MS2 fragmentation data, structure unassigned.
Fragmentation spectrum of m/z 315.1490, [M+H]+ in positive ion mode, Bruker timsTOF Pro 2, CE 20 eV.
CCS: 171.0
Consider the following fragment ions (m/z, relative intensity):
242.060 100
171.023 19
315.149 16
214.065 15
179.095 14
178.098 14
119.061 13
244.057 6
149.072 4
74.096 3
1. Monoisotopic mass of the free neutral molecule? 314.1413
2. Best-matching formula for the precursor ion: C13H23N4O3S+
3. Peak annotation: 242.060 C9H12N3O3S+, 214.065 C8H12N3O2S+, 178.098 C9H12N3O+, 171.023 C6H7N2O2S+, 149.072 C8H9N2O+, 119.061 C7H7N2+, 74.096 C4H12N+
4. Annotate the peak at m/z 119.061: C7H7N2+
5. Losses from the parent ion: C4H11N (diethylamine) to 242.060
6. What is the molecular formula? C13H22N4O3S
7. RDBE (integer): 5
8. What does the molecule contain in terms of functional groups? amide; sulfonamide; pyridine
9. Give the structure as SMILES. CCN(CC)S(=O)(=O)N(C)CC(=O)Nc1ccc(C)cn1
